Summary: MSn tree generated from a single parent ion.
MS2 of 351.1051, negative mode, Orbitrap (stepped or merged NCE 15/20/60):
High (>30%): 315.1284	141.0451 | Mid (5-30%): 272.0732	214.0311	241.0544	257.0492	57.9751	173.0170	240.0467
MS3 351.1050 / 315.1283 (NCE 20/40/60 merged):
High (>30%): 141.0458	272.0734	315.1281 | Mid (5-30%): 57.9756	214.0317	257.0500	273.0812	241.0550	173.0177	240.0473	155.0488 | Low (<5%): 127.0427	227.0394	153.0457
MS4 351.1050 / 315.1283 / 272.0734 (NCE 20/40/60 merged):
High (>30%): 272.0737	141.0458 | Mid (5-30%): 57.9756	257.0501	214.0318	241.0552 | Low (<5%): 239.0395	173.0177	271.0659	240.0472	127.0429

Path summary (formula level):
C16H20ClN4OS-, minus ClH gives C16H19N4OS-, minus C3H7 gives C13H12N4OS-
- Note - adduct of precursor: [M+Cl]-
- Which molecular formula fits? C16H20N4OS
- Proposed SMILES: COCCn1c(SC(C)C)nnc1-c1c[nH]c2ccccc12
